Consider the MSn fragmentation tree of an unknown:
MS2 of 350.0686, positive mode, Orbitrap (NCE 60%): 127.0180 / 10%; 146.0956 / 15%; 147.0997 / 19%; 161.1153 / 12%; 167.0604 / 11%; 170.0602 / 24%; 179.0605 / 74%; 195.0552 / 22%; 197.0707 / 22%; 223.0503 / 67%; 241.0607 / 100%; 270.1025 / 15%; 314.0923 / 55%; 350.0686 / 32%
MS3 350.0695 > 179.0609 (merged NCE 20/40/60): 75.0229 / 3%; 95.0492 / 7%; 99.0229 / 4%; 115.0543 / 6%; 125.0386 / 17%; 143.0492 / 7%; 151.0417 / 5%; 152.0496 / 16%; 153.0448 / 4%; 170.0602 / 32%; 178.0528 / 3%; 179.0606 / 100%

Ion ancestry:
C19H13ClN3O2+ -(C7H6ClNO2)-> C12H7N2+
ADDUCT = [M+H]+
FORMULA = C19H12ClN3O2
CLASS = Organoheterocyclic compounds > Diazanaphthalenes > Naphthyridines
NAME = Silmitasertib
SMILES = O=C(O)c1ccc2c(c1)nc(Nc1cccc(Cl)c1)c1ccncc12
